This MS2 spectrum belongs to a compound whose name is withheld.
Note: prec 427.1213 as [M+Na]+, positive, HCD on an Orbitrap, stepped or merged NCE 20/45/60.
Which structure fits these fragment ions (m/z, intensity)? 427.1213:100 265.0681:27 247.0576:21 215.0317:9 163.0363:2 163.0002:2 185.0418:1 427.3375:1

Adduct [M+Na]+ -> M = 427.1213 - 22.9892 = 404.1321 Da
Of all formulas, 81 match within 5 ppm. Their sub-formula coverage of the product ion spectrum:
C12H21N8O6P -0.2 ppm, 100%
C17H24O11 +0.5 ppm, 100%
C18H23ClF2N2O4 +1.6 ppm, 100%
C17H23F2N2O5P +2.0 ppm, 100%
Rather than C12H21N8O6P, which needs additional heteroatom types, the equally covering C17H24O11 is selected (+0.5 ppm, RDBE 6).
Peak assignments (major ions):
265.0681 C11H14NaO6+, loss of an anhydrohexose (C6H10O5)
247.0576 C11H12NaO5+, loss of a hexose (C6H12O6)
215.0317 C10H8NaO4+, loss of C7H16O7
Pieces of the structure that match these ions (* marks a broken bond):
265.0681 *OC1OC=C(C(=O)OC)C2(O)C(=O)CC(C)C12
247.0576 *C1OC=C(C(=O)OC)C2(O)C(=O)CC(C)C12
215.0317 *C(=O)C1=COC(*)C2C(C)CC(=O)C12O
Classification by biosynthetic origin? Terpenoids; Monoterpenoids
The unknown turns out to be Hastatoside; its formula is C17H24O11 and its SMILES is COC(=O)C1=COC(OC2OC(CO)C(O)C(O)C2O)C2C(C)CC(=O)C12O.
Heads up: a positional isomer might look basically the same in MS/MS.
